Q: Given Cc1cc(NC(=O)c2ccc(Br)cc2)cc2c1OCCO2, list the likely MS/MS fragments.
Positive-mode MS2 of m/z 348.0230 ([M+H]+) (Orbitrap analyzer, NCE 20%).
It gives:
Short [0-5%]: 164.0705 [C9H10NO2+] / 167.0703. Medium [5-30%]: 182.9442 [C7H4BrO+]. Tall [30-100%]: 348.0229 [C16H15BrNO3+].
